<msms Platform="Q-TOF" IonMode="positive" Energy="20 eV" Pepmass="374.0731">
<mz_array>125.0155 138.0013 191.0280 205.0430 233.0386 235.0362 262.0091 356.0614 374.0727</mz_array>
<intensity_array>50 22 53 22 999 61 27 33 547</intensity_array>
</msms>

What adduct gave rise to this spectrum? [M+H]+
Which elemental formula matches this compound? C18H16ClN3O2S
Propose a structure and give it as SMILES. Cc1cc(CSc2ncccc2C(=O)NCc2cccc(Cl)c2)no1
